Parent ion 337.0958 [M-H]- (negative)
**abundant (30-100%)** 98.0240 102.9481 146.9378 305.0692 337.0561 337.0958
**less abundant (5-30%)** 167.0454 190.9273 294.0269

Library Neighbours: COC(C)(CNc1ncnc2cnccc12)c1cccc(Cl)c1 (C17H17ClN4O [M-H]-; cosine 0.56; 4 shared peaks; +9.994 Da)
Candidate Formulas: C16H19ClN2O4 (-0.8 ppm), C14H23FO4S2 (+2.7 ppm), C9H19ClN8O2S (-2.8 ppm), C16H22Cl2F2O (+4.4 ppm); 40 CHNOPSFCl formulas within 5 ppm
Formula: C16H19ClN2O4
Precursor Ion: C16H18ClN2O4-
Fragments: 305.0692 C15H14ClN2O3-; 167.0454 C7H7N2O3-; 98.0240 C4H4NO2-
Smiles: COC(C)(CNC(=O)CN1C(=O)CCC1=O)c1cccc(Cl)c1
Instrument: Orbitrap ID-X
Collision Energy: NCE 20/30/60 merged
